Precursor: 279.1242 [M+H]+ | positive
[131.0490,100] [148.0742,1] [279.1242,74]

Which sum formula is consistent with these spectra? C16H14N4O
Interpreted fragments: 131.0490 C9H7O+
What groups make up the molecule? benzene ring, pyridine, furan, pyrazole
Elucidated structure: n1cc(NCc2ccc3occc3c2)cc2c(C)[nH]nc12
Which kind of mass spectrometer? Orbitrap ID-X
Collision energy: NCE 20
